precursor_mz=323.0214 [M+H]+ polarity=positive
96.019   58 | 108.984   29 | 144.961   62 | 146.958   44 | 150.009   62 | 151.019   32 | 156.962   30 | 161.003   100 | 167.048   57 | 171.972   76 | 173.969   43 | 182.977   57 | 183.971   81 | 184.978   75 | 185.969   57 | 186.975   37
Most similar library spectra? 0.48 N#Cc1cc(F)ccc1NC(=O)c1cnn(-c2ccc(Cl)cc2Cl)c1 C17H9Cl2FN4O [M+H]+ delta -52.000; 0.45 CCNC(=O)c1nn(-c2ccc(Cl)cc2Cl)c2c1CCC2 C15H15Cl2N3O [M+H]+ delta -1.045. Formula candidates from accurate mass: C12H8Cl2N6O (+1.4 ppm), C18H2F4N2 (-4.0 ppm), C17H10Cl2F2 (+4.2 ppm), C8H12F2O9S (-9.0 ppm), C18H5ClF2N2 (+9.9 ppm); 103 CHNOPSFCl formulas within 10 ppm. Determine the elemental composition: C12H8Cl2N6O. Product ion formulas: 161.003 C9H4ClN+, 144.961 C6H3Cl2+, 96.019 C3H2N3O+. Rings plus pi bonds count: 11. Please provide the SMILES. O=C(Nc1cc(-c2cc(Cl)cc(Cl)c2)[nH]n1)c1c[nH]nn1. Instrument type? Bruker timsTOF Pro 2. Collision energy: 60 eV. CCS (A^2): 177.6.
